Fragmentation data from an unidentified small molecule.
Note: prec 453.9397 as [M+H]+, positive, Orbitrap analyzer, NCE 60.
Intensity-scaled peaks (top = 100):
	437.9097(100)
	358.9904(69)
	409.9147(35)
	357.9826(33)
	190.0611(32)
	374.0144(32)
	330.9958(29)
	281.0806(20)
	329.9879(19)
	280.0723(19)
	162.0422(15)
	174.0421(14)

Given [M+H]+, one obtains M = 453.9397 - 1.0073 = 452.9324 Da.
Elemental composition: C16H13Br2N3O3, +0.1 ppm, RDBE 11.
Going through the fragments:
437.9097 C15H10Br2N3O3+, loss of CH4
409.9147 C14H10Br2N3O2+, loss of C2H4O
358.9904 C15H10BrN3O3+, loss of CH4Br
357.9826 C15H9BrN3O3+, loss of CH5Br
190.0611 C9H8N3O2+, loss of C7H6Br2O
Chemical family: Benzodiazines
Pretty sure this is WHI-P97, C16H13Br2N3O3, SMILES COc1cc2ncnc(Nc3cc(Br)c(O)c(Br)c3)c2cc1OC.
Some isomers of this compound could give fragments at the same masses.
